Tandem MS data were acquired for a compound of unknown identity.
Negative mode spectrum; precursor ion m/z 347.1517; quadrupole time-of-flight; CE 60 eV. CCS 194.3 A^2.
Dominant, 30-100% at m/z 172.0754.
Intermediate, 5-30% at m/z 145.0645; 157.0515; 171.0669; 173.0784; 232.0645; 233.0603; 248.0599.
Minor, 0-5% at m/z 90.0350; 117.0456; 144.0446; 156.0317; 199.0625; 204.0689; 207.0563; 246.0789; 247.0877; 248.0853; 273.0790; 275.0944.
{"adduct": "[M-H]-", "neutral_mass": "348.1586", "precursor_ion": "C20H19N4O2-", "fragments": "172.0754 C11H10NO-, 171.0669 C9H7N4-, 145.0645 C10H9O-", "formula": "C20H20N4O2", "groups": "amide; benzene ring", "smiles": "Cc1n[nH]c(-c2ccccc2NC(=O)c2ccc(OCC3CC3)cc2)n1", "name": "4-(cyclopropylmethoxy)-N-[2-(3-methyl-1H-1,2,4-triazol-5-yl)phenyl]benzamide"}
